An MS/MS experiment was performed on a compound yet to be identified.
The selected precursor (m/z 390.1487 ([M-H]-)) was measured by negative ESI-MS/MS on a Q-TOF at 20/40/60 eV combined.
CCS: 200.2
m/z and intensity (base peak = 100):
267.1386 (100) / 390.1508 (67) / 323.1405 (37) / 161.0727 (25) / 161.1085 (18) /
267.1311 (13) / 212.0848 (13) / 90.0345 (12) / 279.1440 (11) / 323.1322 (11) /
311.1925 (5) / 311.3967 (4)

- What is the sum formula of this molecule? C19H25N3O4S
- Detected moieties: sulfonamide; benzene ring
- Proposed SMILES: CC(C)Oc1ccc(S(=O)(=O)NC2(c3noc(C4CC4)n3)CCCC2)cc1
- Molecule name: N-[1-(5-cyclopropyl-1,2,4-oxadiazol-3-yl)cyclopentyl]-4-(propan-2-yloxy)benzene-1-sulfonamide
